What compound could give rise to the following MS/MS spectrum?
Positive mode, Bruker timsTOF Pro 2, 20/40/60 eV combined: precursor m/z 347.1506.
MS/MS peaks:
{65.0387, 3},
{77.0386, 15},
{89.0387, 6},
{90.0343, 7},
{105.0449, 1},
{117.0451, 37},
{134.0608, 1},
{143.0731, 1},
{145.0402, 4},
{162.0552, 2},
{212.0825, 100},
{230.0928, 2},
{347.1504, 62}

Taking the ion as [M+H]+, the neutral mass is 347.1506 - 1.0073 = 346.1433 Da.
Taking C20H18N4O2 from the 72 candidates at 10 ppm (+1.0 ppm error, RDBE 14).
Sub-formulas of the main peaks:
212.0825 C12H10N3O+, loss of C8H9NO
90.0343 C6H4N+, loss of C14H15N3O2
89.0387 C7H5+, loss of C13H14N4O2
77.0386 C6H5+, loss of C14H14N4O2; phenyl
The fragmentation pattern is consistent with O=C(c1nc(C2CC2)n(-c2ccccc2)n1)N1CCOc2ccccc21, formula C20H18N4O2.
